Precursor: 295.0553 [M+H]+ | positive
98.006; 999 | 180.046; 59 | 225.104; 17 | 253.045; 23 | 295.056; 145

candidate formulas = C13H11FN2O3S (+2.0 ppm), C10H10ClF3N4O (-5.1 ppm), C7H16ClFN2O5S (+9.4 ppm); 65 CHNOPSFCl formulas within 10 ppm
formula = C13H11FN2O3S
fragments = 180.046 C9H7FNO2+; 98.006 C4H4NS+
rdbe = 9
smiles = CC(=O)Nc1ccc(F)c(C(=O)OCc2cncs2)c1
instrument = Bruker timsTOF Pro 2
collision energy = 20 eV
